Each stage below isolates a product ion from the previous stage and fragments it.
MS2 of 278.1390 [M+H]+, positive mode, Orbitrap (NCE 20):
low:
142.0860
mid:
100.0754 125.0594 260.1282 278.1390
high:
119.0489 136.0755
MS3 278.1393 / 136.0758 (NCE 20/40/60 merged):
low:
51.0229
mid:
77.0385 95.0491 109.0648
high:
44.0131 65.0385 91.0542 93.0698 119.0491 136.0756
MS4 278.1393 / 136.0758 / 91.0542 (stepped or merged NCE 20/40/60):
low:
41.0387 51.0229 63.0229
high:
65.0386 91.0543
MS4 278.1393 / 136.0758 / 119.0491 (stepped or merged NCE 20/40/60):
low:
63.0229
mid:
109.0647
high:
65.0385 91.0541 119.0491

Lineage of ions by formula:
C15H20NO4+, minus C7H10O3 gives C8H10NO+, minus CH3NO gives C7H7+
C15H20NO4+, minus C7H10O3 gives C8H10NO+, minus H3N gives C8H7O+
{"formula": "C15H19NO4", "smiles": "Cc1ccc(C(=O)NC2(CC(=O)O)CCOCC2)cc1"}
